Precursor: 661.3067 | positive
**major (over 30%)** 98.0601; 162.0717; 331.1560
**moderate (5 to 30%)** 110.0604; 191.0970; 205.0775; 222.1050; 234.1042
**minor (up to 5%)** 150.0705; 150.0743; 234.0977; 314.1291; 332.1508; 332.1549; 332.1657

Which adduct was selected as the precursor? [2M+H]+. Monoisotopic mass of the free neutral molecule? 330.1492. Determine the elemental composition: C17H19FN4O2. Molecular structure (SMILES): Cc1noc(C)c1CNC(=O)NCCc1c[nH]c2cc(F)ccc12. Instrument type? Bruker timsTOF Pro 2. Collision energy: 20/40/60 eV combined. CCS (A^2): 241.2.
